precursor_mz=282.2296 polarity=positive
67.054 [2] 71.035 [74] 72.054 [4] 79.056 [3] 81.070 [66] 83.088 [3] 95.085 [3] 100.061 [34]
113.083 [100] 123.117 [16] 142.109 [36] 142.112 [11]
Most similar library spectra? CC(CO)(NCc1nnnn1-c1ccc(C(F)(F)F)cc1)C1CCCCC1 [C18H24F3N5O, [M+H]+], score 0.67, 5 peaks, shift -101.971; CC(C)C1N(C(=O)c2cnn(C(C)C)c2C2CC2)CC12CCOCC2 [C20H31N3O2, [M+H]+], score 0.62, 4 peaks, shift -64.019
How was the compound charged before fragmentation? [M+H]+
Formula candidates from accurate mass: C11H28FN5O2 (-1.4 ppm), C14H27N5O (+2.7 ppm)
Which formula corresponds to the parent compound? C14H27N5O
Product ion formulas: 142.109 C5H12N5+; 123.117 C9H15+; 113.083 C4H9N4+; 100.061 C2H6N5+; 81.070 C6H9+; 71.035 CH3N4+
Index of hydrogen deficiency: 4
Structural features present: alcohol; secondary amine
Annotation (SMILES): C1CCCC(C(C)(CO)NCc2nnnn2CCC)C1
Which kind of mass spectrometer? Bruker timsTOF Pro 2
CE: 40 eV
Collision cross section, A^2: 173.5
